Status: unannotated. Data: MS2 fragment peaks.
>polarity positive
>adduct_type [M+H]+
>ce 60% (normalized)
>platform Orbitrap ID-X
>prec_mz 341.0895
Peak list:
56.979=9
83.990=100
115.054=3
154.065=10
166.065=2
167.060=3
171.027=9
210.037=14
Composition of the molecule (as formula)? C17H16N4S2
List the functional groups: thioether, benzene ring
Structural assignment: s1c(-c2cccc3ccccc23)nn2c(CSCCC)nnc12
